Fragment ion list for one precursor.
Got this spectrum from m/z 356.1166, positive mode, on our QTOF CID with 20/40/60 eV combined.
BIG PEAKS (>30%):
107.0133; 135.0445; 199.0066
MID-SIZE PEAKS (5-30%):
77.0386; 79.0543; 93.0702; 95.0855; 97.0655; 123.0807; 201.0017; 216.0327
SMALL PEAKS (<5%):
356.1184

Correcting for [M+H]+, the parent compound comes out at 356.1166 - 1.0073 = 355.1093 Da.
Searched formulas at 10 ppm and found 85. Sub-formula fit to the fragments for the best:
C14H15F2N5O4 +0.3 ppm, 100%
C16H21NO6S +1.0 ppm, 98%
C17H17N5O2S -2.7 ppm, 100%
Product-ion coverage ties C16H21NO6S with C14H15F2N5O4; formula assigned as C16H21NO6S (+1.0 ppm, RDBE 7).
Breaking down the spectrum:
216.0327 C8H10NO4S+, loss of C8H12O2
199.0066 C8H7O4S+, loss of C8H15NO2
135.0445 C8H7O2+, loss of C8H15NO4S
107.0133 C6H3O2+, loss of C10H19NO4S
77.0386 C6H5+, loss of C10H17NO6S; phenyl
Putative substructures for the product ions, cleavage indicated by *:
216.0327 *NS(=O)(=O)c1cccc2c1OCCO2
199.0066 *S(=O)(=O)c1cccc2c1OCCO2
135.0445 *c1cccc2c1OCCO2
All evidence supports C16H21NO6S with the connectivity O=S(=O)(NC1CC(O)C12CCOCC2)c1cccc2c1OCCO2.
